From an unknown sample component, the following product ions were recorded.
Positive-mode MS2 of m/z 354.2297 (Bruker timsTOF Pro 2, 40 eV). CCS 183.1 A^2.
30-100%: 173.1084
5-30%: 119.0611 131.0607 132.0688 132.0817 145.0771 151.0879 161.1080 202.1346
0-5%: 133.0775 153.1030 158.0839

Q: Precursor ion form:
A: [M+H]+
Q: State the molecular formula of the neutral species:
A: C20H27N5O
Q: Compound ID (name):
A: {[(2R,3S)-2-(1-methyl-1H-pyrazol-5-yl)oxolan-3-yl]methyl}[(1-propyl-1H-1,3-benzodiazol-2-yl)methyl]amine
Q: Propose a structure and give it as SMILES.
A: CCCn1c(CNCC2CCOC2c2ccnn2C)nc2ccccc21
